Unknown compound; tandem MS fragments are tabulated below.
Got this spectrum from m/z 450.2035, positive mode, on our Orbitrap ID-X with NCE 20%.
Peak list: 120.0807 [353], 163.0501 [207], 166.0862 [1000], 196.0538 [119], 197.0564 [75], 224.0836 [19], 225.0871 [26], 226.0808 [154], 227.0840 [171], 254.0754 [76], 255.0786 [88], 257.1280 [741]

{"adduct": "[M+H]+", "formula": "C25H27N3O5", "smiles": "O=C(NC(Cc1ccccc1)C(=O)O)C1CCC(Cn2c(=O)[nH]c3ccccc3c2=O)CC1"}
